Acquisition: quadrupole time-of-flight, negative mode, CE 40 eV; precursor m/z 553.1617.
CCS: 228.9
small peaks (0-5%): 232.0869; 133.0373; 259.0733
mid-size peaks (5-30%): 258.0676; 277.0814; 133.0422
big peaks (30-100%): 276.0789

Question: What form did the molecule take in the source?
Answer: [2M-H]-
Question: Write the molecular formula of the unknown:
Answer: C16H11N3O2
Question: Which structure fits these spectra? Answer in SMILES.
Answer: N#Cc1ccc(O)c(NC(=O)c2cccc3cc[nH]c23)c1
